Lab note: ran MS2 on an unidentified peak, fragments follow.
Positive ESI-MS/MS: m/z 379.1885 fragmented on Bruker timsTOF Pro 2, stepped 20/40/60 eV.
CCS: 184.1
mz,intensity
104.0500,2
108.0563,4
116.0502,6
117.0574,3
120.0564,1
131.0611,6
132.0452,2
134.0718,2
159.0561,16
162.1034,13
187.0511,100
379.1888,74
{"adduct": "[M+H]+", "neutral_mass": "378.1804", "precursor_ion": "C20H23N6O2+", "fragments": "187.0511 C10H7N2O2+, 162.1034 C9H12N3+, 159.0561 C9H7N2O+, 131.0611 C8H7N2+, 116.0502 C8H6N+", "formula": "C20H22N6O2", "rdbe": "13", "groups": "amide, aniline nitrogen, benzene ring, piperidine, imidazole", "smiles": "CN(C(=O)c1ccc(-n2cc[nH]c2=O)cc1)C1CCCN(c2cccnn2)C1"}
